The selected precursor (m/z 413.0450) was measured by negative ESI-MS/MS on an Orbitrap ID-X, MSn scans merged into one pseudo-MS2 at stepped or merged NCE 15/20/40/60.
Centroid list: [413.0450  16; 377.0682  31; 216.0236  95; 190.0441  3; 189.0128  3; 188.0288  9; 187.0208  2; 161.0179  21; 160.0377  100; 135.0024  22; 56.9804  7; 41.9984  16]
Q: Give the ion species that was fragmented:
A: [M+Cl]-
Q: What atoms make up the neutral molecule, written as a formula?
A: C17H13F3N4OS
Q: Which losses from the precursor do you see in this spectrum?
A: ClH (hydrogen chloride) to 377.0682
Q: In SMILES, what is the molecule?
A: O=C(NCc1nccnc1-c1ccsc1)Nc1ccc(C(F)(F)F)cc1
